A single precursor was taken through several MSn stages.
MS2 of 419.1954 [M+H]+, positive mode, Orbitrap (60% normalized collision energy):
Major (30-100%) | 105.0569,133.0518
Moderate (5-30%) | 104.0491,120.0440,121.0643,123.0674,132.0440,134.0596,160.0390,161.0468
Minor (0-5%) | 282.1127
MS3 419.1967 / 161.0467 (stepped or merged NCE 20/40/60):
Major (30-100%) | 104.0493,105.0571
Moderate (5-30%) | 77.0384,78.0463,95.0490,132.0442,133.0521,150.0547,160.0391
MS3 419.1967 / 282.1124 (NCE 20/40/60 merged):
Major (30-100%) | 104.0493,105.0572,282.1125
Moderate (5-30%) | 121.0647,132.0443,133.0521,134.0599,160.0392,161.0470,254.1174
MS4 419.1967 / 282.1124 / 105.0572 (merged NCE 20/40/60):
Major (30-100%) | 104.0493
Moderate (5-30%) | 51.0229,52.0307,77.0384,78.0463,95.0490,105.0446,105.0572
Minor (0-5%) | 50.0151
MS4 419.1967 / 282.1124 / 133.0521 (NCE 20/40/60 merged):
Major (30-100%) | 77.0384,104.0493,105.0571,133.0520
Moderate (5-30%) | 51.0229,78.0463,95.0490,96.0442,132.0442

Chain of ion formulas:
C25H27N2O4+, minus C16H20NO2 gives C9H7NO2+
C25H27N2O4+, minus C8H11NO gives C17H16NO3+, minus C10H9O3 gives C7H7N+
C25H27N2O4+, minus C8H11NO gives C17H16NO3+, minus C9H9O2 gives C8H7NO+
Predicted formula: C25H26N2O4
What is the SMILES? CCOc1ccccc1NC(=O)c1cccc(NC(=O)COc2c(C)cccc2C)c1
